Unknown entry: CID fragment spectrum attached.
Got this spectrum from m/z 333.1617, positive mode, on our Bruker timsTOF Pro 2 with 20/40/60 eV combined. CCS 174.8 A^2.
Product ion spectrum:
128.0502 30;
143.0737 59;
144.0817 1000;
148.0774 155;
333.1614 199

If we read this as [M+H]+, the neutral should be 333.1617 - 1.0073 = 332.1544 Da.
Accurate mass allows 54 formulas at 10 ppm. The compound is C18H21FN2O3 (+2.4 ppm, 9 rings plus double bonds).
Fragments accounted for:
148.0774 C6H11FNO2+, loss of C12H11NO
144.0817 C7H11FNO+, loss of C11H11NO2
143.0737 C7H10FNO+, loss of C11H12NO2
128.0502 C6H7FNO+, loss of C12H15NO2
Bond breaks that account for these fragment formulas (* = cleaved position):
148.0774 *N1CCC(C(F)C(=O)O)C1
144.0817 *CC(=O)N1CCC(C(*)F)C1
143.0737 *CC(=O)N1CCC(C(*)F)C1
The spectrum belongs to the C18H21FN2O3 compound Cn1cc(CCC(=O)N2CCC(C(F)C(=O)O)C2)c2ccccc21.
